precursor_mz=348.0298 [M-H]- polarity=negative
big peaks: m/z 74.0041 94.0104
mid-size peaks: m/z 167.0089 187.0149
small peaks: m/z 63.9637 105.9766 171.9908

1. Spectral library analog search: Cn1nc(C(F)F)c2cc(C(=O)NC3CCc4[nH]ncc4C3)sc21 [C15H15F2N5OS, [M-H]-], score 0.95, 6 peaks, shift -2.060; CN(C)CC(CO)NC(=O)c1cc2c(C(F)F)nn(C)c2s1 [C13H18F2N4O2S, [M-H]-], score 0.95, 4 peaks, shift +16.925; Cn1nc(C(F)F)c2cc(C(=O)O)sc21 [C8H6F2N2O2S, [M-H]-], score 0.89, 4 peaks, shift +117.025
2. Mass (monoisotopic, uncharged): 349.0366
3. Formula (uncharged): C12H13F2N3O3S2
4. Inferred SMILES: Cn1nc(C(F)F)c2cc(C(=O)NC3CCS(=O)(=O)C3)sc21
5. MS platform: Bruker timsTOF Pro 2
6. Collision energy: 60 eV
7. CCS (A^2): 179.2
